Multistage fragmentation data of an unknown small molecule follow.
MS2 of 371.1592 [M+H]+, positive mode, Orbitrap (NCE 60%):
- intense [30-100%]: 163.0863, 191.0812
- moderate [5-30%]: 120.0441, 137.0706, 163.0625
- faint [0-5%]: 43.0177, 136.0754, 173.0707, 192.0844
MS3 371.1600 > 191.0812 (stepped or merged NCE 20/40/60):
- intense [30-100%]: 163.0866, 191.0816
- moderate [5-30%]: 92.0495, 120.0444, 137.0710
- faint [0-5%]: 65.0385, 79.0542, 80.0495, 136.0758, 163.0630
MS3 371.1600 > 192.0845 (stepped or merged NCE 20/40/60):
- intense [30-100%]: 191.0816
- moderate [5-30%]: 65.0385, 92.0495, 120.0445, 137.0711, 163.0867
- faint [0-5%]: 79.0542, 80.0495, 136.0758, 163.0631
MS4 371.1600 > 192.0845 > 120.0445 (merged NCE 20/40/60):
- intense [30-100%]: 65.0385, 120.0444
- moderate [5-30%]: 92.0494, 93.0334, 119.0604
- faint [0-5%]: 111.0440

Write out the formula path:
C20H23N2O5+ -(C10H12O3)-> C10H11N2O2+
So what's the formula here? C20H22N2O5
Name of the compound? 7-{[3-(3,4-dimethoxyphenyl)-3-oxopropyl]amino}-2-methyl-2H-1,4-benzoxazin-3(4H)-one
Annotated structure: COc1ccc(C(=O)CCNc2ccc3c(c2)OC(C)C(=O)N3)cc1OC
